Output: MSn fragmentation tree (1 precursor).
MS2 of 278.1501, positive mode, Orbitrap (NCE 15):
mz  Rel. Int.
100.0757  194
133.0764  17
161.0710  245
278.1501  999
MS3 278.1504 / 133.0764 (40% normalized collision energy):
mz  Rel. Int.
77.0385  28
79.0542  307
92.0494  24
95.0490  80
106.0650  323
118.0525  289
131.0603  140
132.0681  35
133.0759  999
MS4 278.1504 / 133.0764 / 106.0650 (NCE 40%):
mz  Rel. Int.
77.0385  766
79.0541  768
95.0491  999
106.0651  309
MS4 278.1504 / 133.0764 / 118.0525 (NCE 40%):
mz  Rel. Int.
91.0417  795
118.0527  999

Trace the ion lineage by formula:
C14H20N3O3+, minus C6H11NO3 gives C8H9N2+, minus CHN gives C7H8N+
C14H20N3O3+, minus C6H11NO3 gives C8H9N2+, minus CH3 gives C7H6N2+
Question: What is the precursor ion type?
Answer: [M+H]+
Question: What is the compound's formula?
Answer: C14H19N3O3
Question: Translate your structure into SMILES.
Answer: O=C(O)CCCCNC(=O)C1CCc2ncncc2C1
